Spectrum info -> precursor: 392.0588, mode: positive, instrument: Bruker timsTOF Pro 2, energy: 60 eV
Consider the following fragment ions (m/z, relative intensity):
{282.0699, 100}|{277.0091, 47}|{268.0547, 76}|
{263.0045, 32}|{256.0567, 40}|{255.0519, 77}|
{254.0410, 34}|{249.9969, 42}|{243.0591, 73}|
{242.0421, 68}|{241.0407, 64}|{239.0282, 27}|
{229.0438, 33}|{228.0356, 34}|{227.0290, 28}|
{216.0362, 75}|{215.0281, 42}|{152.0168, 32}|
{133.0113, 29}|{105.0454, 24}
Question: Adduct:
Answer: [M+H]+
Question: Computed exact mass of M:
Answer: 391.0506
Question: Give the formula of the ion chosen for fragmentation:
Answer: C16H15ClN5O3S+
Question: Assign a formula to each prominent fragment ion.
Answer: 263.0045 C12H8ClN2OS+; 229.0438 C12H9N2OS+; 215.0281 C11H7N2OS+
Question: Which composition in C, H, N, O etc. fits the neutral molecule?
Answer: C16H14ClN5O3S
Question: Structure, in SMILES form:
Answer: O=C(O)Cn1cc(C=C(Cl)c2nc3sc4c(c3c(=O)[nH]2)CCCC4)nn1
